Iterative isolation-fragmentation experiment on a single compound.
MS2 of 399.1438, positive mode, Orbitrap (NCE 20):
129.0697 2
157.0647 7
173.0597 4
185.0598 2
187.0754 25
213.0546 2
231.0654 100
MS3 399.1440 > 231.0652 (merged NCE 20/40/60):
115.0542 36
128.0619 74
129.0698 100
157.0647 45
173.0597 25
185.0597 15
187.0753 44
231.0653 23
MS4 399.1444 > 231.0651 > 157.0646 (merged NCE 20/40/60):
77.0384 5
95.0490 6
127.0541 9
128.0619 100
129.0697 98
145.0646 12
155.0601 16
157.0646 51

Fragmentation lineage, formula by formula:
C22H23O7+ -(C9H12O3)-> C13H11O4+ -(C2H2O3)-> C11H9O+
Which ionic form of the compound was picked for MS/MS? [M+H]+. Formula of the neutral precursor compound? C22H22O7. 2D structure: COc1cc(C2c3cc4c(cc3CC3COC(=O)C32)OCO4)cc(OC)c1OC. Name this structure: Deoxypodophyllotoxin. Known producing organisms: Anthriscus sylvestris, Podophyllum peltatum, Sinopodophyllum hexandrum, among others.
